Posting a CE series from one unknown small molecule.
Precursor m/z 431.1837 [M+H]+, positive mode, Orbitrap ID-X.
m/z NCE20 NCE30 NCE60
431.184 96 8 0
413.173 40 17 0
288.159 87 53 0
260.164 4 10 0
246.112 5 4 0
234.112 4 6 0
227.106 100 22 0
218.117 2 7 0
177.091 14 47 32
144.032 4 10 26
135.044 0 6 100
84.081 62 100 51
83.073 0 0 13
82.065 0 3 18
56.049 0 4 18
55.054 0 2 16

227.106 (C10H16ClN4+) is most intense at low collision energy but is overtaken by 135.044 (C8H7O2+) at high collision energy.
Assigned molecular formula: C22H27ClN4O3. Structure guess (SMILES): C1CC(N(C)c2ncc(Cl)cn2)CCN1C(=O)COc1cccc2c1OC(C)(C)C2.
